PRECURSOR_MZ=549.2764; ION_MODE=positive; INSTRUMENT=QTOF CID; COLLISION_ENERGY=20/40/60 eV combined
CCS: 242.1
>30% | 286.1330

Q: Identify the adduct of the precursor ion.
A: [2M+Na]+
Q: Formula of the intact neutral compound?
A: C14H18FN3O
Q: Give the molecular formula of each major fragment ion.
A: 286.1330 C14H18FN3NaO+
